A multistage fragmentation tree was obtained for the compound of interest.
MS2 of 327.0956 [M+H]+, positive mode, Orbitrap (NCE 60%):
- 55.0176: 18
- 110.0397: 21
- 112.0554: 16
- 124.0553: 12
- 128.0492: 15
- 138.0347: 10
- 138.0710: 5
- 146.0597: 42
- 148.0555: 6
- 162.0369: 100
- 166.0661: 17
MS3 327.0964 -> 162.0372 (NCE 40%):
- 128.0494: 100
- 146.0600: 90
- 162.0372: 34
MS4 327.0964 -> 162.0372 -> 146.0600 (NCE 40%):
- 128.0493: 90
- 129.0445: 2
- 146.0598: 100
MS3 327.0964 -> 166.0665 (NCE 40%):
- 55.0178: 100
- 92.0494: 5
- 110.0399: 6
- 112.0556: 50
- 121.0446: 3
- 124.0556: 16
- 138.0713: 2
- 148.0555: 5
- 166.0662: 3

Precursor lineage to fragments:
C18H16FN2OS+ -(C9H8FNO)-> C9H8NS+
C18H16FN2OS+ -(C9H7NS)-> C9H9FNO+
1. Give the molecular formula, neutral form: C18H15FN2OS
2. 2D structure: O=C(CCSc1ccc2ccccc2n1)Nc1ccc(F)cc1
